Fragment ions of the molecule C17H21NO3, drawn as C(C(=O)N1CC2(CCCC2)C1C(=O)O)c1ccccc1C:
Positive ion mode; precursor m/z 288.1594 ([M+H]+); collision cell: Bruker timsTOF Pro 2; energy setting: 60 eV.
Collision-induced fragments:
     Ion m/z           RA        label
--------------------------------------
     77.0392           48        C6H5+
     79.0547           46        C6H7+
     82.0661            3       C5H8N+
     91.0548            5        C7H7+
     94.0659            3       C6H8N+
     95.0740            3       C6H9N+
    103.0547           22        C8H7+
    105.0704          100        C8H9+
    110.0970           25      C7H12N+
